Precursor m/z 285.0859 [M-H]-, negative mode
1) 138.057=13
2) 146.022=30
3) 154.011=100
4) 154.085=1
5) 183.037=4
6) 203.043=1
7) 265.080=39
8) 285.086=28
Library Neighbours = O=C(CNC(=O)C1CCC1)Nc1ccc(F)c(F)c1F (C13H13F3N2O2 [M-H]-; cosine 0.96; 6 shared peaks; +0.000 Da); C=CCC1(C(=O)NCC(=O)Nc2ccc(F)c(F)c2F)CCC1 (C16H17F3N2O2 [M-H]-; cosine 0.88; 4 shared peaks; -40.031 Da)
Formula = C13H13F3N2O2
Precursor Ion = C13H12F3N2O2-
Groups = amide, benzene ring, aryl fluoride
Smiles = N(C(=O)CNC(=O)C1CC1C)c1ccc(F)c(F)c1F
Instrument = Bruker timsTOF Pro 2
Collision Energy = 20 eV
Ccs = 164.1
